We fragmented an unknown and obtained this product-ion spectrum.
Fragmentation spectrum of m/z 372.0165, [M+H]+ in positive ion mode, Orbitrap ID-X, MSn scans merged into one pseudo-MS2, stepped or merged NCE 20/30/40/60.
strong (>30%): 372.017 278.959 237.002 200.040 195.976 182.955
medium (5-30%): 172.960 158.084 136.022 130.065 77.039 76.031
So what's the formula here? C17H14BrN3S. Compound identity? 1-(4-bromophenyl)-5-methyl-N-phenyl-1H-pyrazole-4-carbothioamide. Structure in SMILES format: Cc1c(C(=S)Nc2ccccc2)cnn1-c1ccc(Br)cc1.
